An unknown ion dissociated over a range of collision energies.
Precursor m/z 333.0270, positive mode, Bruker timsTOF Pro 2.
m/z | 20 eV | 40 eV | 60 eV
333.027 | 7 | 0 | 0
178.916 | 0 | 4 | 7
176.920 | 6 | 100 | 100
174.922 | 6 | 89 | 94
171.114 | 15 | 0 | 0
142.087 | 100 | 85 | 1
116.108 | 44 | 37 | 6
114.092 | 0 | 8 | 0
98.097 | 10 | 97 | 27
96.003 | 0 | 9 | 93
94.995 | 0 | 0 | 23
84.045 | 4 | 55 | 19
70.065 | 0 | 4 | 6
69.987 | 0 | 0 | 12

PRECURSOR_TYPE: [M+H]+. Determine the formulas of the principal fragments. 174.922 C5H4BrS+, 171.114 C8H15N2O2+, 142.087 C7H12NO2+, 116.108 C6H14NO+, 98.097 C6H12N+, 96.003 C5H4S+, 94.995 C5H3S+, 84.045 C4H6NO+. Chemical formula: C12H17BrN2O2S. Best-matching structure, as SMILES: CC1CN(C(=O)NCc2cc(Br)cs2)CC(C)O1.
